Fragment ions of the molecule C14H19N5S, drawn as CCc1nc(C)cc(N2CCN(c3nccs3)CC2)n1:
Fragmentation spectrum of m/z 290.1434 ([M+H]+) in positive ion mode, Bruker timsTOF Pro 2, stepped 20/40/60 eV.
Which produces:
strong (>30%): 164.1185 [C9H14N3+] 290.1439 [C14H20N5S+]
medium (5-30%): 137.1052 153.0484 [C7H9N2S+]
weak (<5%): 83.0610 [C4H7N2+] 100.0220 109.0765 [C6H9N2+] 111.0015 [C4H3N2S+] 121.0765 [C7H9N2+] 127.0330 [C5H7N2S+] 190.1342 [C11H16N3+]
